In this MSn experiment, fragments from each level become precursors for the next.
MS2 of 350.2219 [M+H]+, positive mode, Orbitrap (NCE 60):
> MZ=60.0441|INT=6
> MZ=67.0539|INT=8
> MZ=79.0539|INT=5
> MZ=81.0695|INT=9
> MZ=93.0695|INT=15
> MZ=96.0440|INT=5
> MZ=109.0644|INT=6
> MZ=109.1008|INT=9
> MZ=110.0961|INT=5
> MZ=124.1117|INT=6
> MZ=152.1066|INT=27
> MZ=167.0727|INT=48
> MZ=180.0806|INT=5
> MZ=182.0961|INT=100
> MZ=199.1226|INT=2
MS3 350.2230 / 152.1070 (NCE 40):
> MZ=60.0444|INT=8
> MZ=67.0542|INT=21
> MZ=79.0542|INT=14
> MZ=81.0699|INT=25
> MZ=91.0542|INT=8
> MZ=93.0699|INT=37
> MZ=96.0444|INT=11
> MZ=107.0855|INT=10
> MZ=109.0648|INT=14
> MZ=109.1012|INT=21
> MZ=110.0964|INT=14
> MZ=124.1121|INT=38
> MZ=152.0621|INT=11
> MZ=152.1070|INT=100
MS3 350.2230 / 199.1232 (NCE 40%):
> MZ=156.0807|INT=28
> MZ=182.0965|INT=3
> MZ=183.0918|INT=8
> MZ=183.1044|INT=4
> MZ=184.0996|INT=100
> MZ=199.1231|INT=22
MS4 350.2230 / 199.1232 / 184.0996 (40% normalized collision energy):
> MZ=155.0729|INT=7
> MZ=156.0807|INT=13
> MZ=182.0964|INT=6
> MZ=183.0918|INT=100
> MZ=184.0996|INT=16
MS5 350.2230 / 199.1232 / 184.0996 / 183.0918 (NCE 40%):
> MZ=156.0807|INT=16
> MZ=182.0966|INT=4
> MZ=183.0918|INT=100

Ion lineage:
C22H28N3O+, minus C13H14N2 gives C9H14NO+
C22H28N3O+, minus C9H13NO gives C13H15N2+, minus CH3 gives C12H12N2+, minus H gives C12H11N2+
Formula: C22H27N3O
Smiles: CC(NC(=O)CC1CC2CCC(C1)N2)c1ccc(-c2ccncc2)cc1
